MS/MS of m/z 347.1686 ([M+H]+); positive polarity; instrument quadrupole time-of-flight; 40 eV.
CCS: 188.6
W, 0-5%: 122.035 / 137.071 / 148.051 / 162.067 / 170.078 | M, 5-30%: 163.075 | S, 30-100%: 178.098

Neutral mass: 346.1605
Can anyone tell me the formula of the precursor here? C18H21F2N4O+
Main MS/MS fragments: 178.098 C9H12N3O+, 163.075 C8H9N3O+
What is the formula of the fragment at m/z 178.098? C9H12N3O+
Anyone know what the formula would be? C18H20F2N4O
What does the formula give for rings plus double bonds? 10
Structural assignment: CC(C)(C)c1ncc(NC(=O)N2CCc3c(F)ccc(F)c3C2)cn1
